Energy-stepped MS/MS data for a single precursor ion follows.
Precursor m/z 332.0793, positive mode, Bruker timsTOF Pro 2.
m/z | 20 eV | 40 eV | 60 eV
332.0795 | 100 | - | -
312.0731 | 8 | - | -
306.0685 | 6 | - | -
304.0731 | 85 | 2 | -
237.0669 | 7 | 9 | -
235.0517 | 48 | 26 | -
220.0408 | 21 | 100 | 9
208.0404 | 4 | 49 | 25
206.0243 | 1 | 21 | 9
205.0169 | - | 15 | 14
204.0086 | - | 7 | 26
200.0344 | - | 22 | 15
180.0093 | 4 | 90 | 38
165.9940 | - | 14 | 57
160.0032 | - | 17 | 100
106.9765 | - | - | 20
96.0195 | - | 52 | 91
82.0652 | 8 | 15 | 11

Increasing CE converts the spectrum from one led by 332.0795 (C12H13F3N5OS+) to one led by 160.0032 (C6H4F2NS+).
ADDUCT: [M+H]+
FRAGMENTS: 235.0517 C9H10F3N2S+, 220.0408 C9H9F3NS+, 208.0404 C8H9F3NS+, 206.0243 C8H7F3NS+, 205.0169 C8H5N4OS+, 204.0086 C8H5F3NS+, 200.0344 C9H8F2NS+, 180.0093 C6H5F3NS+
FORMULA: C12H12F3N5OS
SMILES: O=C(c1c[nH]nn1)N1CCCC(c2nc(C(F)(F)F)cs2)C1
NAME: 1-(1H-1,2,3-triazole-4-carbonyl)-3-[4-(trifluoromethyl)-1,3-thiazol-2-yl]piperidine
